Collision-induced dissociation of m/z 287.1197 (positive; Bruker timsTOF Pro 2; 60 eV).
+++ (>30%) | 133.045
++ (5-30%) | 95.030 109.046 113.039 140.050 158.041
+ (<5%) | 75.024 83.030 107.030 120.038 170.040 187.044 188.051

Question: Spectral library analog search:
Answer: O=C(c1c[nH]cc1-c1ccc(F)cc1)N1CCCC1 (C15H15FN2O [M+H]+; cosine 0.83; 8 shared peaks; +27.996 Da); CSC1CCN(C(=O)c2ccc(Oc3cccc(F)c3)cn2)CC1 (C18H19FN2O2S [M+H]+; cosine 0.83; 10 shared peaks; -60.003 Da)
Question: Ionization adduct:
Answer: [M+H]+
Question: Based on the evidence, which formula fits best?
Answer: C16H15FN2O2
Question: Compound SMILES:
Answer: CC1CC1NC(=O)c1ccc(Oc2cccc(F)c2)cn1
